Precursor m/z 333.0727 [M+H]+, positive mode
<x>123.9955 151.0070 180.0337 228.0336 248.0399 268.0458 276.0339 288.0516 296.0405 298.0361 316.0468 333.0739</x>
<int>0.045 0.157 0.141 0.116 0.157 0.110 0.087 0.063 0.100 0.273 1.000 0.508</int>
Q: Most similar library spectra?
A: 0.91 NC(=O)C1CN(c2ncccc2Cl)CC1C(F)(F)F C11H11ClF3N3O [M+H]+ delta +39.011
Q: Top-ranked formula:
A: C13H12ClF3N4O
Q: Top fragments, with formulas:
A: 316.0468 C13H10ClF3N3O+, 298.0361 C13H8ClF3N3+, 296.0405 C13H9ClF2N3O+
Q: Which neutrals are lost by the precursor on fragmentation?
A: H3N (ammonia) to 316.0468
Q: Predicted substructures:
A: amide, nitrile, pyridine, pyrrolidine, trifluoromethyl, aryl chloride
Q: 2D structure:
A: Cc1c(Cl)cnc(N2CC(C(N)=O)C(C(F)(F)F)C2)c1C#N
Q: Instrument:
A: Bruker timsTOF Pro 2
Q: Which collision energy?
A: stepped 20/40/60 eV
Q: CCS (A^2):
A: 165.8
